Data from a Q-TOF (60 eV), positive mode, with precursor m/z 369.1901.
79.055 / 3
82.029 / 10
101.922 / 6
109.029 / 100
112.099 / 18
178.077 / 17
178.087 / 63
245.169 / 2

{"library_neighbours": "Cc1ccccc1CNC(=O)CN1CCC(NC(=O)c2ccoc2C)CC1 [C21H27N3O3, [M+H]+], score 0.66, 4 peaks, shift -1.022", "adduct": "[M+Na]+", "neutral_mass": "346.2005", "formula": "C18H26N4O3", "fragments": "178.087 C10H12NO2+, 112.099 C6H12N2+, 109.029 C6H5O2+, 82.029 C4H4NO+, 79.055 C6H7+", "name": "1-[(5-tert-butyl-1,2,4-oxadiazol-3-yl)methyl]-4-(3-methylfuran-2-carbonyl)-1,4-diazepane", "smiles": "Cc1ccoc1C(=O)N1CCCN(Cc2noc(C(C)(C)C)n2)CC1"}
